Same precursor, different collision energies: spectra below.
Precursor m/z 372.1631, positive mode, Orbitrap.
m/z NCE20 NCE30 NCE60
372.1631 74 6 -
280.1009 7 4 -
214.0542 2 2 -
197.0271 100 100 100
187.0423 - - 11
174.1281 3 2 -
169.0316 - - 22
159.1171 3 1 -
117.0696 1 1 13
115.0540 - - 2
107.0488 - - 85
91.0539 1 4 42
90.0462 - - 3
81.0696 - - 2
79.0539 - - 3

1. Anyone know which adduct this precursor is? [M+H]+
2. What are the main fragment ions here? 197.0271 C9H9O3S+, 169.0316 C8H9O2S+, 117.0696 C9H9+, 107.0488 C7H7O+, 91.0539 C7H7+
3. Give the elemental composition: C21H25NO3S
4. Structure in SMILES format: Cc1ccc(S(C)(=O)=O)cc1C(=O)N1CCCCC1Cc1ccccc1
